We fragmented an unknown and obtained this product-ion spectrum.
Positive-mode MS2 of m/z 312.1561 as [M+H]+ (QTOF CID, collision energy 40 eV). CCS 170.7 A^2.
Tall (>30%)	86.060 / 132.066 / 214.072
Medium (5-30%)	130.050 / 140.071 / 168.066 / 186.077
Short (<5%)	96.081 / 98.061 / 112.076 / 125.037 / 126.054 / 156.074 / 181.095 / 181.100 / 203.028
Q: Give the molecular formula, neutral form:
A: C14H21N3O5
Q: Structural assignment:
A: C1OCCN(C(=O)CCc2nc(C(C)(C)C)no2)C1C(=O)O
